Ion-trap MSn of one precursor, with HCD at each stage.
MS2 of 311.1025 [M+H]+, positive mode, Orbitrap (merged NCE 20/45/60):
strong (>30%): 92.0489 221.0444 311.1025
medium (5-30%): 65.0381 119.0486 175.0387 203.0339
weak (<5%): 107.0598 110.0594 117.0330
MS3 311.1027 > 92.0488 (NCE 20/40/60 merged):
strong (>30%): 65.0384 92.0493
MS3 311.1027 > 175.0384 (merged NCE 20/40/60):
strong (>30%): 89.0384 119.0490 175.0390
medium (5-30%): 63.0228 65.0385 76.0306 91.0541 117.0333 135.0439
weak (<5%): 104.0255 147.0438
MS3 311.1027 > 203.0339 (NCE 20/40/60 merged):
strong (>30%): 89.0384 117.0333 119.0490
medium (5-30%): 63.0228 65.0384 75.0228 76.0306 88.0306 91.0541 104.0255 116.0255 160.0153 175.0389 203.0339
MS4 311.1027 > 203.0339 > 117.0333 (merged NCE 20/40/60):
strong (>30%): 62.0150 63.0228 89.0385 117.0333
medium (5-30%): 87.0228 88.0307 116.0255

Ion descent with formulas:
C17H15N2O4+ -(C11H9NO4)-> C6H6N+
C17H15N2O4+ -(C7H8N2O)-> C10H7O3+
C17H15N2O4+ -(C6H8N2)-> C11H7O4+ -(C3H2O3)-> C8H5O+
Question: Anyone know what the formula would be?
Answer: C17H14N2O4
Question: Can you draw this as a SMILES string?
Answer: COc1cccc2cc(C(=O)NCc3cccnc3)c(=O)oc12
